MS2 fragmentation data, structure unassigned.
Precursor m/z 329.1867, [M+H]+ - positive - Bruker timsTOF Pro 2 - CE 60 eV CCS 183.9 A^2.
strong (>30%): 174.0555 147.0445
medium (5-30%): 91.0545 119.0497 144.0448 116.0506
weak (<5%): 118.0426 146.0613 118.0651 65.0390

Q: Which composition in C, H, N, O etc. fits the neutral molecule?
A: C19H24N2O3
Q: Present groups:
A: amide; imide; benzene ring
Q: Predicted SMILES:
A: Cc1ccc2c(c1)C(=O)N(CCC(=O)N(C)CC1CCCC1)C2=O
